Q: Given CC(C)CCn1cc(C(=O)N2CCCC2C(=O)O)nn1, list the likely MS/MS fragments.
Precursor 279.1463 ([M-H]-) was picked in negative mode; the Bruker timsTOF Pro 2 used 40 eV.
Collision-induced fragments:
DOMINANT [>30%]: [114.056 [C5H8NO2-] 138.056]
INTERMEDIATE [5-30%]: [110.025 [C5H4NO2-] 137.072 [C7H9N2O-] 207.151]
MINOR [<5%]: [134.013 191.056 [C8H7N4O2-]]
